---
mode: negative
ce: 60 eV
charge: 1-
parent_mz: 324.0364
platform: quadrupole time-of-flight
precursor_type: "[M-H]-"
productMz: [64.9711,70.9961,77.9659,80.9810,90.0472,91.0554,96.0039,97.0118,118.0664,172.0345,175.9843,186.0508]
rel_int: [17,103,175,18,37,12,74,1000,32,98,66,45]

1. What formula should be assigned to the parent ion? C14H14NO4S2-
2. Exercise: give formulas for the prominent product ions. 175.9843 C5H6NO2S2-, 97.0118 C5H5S-, 96.0039 C5H4S-, 90.0472 C7H6-, 77.9659 NO2S-
3. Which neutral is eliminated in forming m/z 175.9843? C9H8O2
4. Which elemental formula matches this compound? C14H15NO4S2
5. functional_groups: carboxylic acid; sulfonamide; benzene ring; thiophene
6. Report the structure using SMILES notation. Cc1ccsc1S(=O)(=O)NCCc1ccc(C(=O)O)cc1
7. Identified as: 4-[2-(3-methylthiophene-2-sulfonamido)ethyl]benzoic acid
